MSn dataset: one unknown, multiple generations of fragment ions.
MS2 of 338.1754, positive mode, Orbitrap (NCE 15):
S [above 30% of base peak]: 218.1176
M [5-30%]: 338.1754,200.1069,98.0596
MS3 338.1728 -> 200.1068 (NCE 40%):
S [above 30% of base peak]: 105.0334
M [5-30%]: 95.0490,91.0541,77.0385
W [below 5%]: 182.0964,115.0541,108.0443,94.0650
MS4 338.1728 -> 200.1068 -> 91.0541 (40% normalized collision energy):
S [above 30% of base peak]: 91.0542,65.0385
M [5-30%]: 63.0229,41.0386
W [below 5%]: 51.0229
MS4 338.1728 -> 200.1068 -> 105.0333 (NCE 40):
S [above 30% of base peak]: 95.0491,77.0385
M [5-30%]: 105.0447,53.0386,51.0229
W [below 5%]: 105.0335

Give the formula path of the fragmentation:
C21H24NO3+ -(C8H10O2)-> C13H14NO+ -(C6H7NO)-> C7H7+
C21H24NO3+ -(C8H10O2)-> C13H14NO+ -(C6H9N)-> C7H5O+
- How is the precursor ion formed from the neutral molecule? [M+H]+
- Top-ranked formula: C21H23NO3
- Please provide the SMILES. CN1C(CC(=O)c2ccccc2)CC(O)C1CC(=O)c1ccccc1
